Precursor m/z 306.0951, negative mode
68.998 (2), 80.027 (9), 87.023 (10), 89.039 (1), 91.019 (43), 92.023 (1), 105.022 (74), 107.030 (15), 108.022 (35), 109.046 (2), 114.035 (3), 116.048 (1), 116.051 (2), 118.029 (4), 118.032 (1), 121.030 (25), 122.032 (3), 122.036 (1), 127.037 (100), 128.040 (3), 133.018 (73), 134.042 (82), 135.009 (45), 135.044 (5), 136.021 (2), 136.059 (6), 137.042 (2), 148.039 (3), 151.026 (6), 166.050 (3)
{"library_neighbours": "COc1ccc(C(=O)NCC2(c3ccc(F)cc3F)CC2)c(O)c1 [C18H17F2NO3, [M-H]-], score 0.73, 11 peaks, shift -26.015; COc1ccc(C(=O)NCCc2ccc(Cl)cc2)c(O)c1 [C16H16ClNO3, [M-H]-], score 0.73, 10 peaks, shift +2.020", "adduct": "[M-H]-", "neutral_mass": "307.1020", "formula": "C16H15F2NO3", "fragments": "135.009 C7H3O3-, 134.042 C8H5FN-, 127.037 C7H5F2-, 105.022 C6H3NO-, 91.019 C6H3O-", "smiles": "COc1ccc(C(=O)NCCc2c(F)cccc2F)c(O)c1", "instrument": "Bruker timsTOF Pro 2", "collision_energy": "60 eV", "ccs": "172.7"}
